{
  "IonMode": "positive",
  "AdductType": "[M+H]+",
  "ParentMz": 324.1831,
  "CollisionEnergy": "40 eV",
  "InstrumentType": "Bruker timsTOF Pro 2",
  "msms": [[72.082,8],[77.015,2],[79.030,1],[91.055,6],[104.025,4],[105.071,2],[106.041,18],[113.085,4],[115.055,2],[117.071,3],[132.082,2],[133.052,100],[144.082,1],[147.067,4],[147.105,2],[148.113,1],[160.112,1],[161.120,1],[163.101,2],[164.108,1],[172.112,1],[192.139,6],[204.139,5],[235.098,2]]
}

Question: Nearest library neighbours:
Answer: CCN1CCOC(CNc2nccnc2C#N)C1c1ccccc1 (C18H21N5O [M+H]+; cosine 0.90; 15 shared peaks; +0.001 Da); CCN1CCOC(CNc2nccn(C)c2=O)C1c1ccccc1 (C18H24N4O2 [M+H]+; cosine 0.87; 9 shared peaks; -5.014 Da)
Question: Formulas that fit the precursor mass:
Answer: C14H29NO5S (-2.5 ppm), C12H23F2N5O3 (-3.3 ppm), C18H21N5O (+3.8 ppm), C14H27ClFN3O2 (-5.4 ppm); 20 CHNOPSFCl formulas within 10 ppm
Question: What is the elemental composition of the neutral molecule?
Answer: C18H21N5O
Question: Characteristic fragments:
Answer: 91.055 = benzyl/tropylium
Question: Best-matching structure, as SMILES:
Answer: CCN1CCOC(CNc2cnc(C#N)cn2)C1c1ccccc1
